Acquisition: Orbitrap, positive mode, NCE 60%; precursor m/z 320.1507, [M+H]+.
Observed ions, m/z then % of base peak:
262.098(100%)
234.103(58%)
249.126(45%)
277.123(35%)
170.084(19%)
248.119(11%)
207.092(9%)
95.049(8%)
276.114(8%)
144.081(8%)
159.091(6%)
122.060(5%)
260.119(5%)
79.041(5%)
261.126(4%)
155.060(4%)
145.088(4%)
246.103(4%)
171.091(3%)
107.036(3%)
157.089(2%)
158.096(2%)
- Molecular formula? C18H17N5O
- Tentative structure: O(C)c1ccc(-n2nnnc2-c2c[nH]c3c(C)c(C)ccc23)cc1
